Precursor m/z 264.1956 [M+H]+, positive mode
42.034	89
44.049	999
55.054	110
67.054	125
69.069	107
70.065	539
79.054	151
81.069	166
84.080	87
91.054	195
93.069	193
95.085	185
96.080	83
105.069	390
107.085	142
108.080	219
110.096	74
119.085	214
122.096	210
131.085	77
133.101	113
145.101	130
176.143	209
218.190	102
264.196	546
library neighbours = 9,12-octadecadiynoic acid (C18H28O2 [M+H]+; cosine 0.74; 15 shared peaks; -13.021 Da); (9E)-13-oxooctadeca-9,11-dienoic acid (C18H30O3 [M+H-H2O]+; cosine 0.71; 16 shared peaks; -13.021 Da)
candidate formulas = C16H25NO2 (-0.8 ppm), C11H26ClN5 (+2.5 ppm), C9H25N7S (-3.4 ppm)
formula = C16H25NO2
precursor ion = C16H26NO2+
class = Indoles and derivatives
name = Dendrobine
smiles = CC(C)C1C2OC(=O)C1C1CCC3CN(C)C2C31C
main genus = Dendrobium
instrument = Orbitrap ID-X
collision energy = 75% (normalized)
